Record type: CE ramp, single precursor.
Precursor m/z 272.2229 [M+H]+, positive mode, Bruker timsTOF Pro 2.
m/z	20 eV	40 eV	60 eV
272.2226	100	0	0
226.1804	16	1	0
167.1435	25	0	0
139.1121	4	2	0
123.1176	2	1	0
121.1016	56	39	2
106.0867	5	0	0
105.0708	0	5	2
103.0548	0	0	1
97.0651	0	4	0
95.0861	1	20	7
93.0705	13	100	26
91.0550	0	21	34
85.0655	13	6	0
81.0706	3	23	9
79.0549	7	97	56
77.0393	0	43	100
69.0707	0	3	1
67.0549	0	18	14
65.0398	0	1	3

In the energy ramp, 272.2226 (C15H30NO3+) starts as the base peak and 77.0393 (C6H5+) ends as it.
- Give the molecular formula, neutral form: C15H29NO3
- What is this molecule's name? (2S)-1-({3-ethoxyspiro[3.5]nonan-1-yl}amino)-3-methoxypropan-2-ol
- 2D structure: CCOC1CC(NCC(O)COC)C12CCCCC2
